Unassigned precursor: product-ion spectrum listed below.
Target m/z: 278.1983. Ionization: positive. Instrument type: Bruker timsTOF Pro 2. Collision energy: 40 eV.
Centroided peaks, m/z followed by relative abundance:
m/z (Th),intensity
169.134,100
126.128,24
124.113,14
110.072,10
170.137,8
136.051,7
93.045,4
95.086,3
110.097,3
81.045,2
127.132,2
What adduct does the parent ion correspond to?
[M+H]+
What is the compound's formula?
C14H23N5O
Can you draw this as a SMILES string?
C(=O)(NCc1ncccn1)NCC1CCCCN(C)C1
